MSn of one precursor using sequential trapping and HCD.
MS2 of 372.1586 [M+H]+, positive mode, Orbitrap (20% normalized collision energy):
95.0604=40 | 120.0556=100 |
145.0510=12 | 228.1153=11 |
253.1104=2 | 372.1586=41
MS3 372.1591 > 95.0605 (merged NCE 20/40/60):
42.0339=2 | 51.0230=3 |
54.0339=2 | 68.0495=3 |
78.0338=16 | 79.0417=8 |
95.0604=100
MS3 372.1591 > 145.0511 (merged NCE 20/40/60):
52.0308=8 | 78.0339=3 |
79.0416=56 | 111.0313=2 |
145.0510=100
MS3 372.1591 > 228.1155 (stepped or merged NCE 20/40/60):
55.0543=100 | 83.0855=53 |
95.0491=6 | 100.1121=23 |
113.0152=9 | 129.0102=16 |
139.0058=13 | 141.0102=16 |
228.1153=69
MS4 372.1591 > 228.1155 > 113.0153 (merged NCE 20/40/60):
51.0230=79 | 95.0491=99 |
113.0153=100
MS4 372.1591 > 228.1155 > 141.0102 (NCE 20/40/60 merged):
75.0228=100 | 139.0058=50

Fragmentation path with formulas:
C19H23ClN5O+ -(C14H16ClN3O)-> C5H7N2+
C19H23ClN5O+ -(C12H18ClNO)-> C7H5N4+
Question: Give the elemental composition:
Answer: C19H22ClN5O
Question: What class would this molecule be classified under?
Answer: Benzenoids > Phenol ethers
Question: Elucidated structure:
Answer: N#CNC(=NCCCCCCOc1ccc(Cl)cc1)Nc1ccncc1
